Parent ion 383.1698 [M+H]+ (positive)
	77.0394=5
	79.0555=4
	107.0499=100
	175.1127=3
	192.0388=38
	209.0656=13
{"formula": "C18H21F3N4O2", "smiles": "O=C(NCc1ccccc1OC1CCCC1)Nc1ccn(CC(F)(F)F)n1", "instrument": "Bruker timsTOF Pro 2", "collision_energy": "40 eV", "ccs": "187.7"}
